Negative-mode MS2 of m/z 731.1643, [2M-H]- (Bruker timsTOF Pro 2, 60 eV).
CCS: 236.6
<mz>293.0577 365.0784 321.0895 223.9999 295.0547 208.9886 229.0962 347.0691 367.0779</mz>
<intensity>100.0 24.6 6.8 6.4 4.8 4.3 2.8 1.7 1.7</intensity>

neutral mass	366.0861
formula	C14H17F3N2O4S
fragments	293.0577 C11H12F3N2O2S-, 223.9999 C7H5F3NO2S-
groups	carboxylic acid; tertiary amine; sulfonamide; benzene ring; piperazine; trifluoromethyl
smiles	O=C(O)CCN1CCN(S(=O)(=O)c2cccc(C(F)(F)F)c2)CC1
